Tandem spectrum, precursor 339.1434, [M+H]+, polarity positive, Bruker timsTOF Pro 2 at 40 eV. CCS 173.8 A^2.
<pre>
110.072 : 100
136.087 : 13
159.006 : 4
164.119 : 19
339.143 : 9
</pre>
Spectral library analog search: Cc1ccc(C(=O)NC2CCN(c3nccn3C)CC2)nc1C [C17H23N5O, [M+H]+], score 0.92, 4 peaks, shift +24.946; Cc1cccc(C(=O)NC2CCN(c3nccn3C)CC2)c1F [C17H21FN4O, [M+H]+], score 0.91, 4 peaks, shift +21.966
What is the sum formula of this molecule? C16H17F3N4O
Annotate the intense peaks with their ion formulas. 164.119 C9H14N3+; 136.087 C7H10N3+; 110.072 C5H8N3+
IHD? 9
Translate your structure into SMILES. Cn1ccnc1N1CCC(NC(=O)c2c(F)ccc(F)c2F)CC1
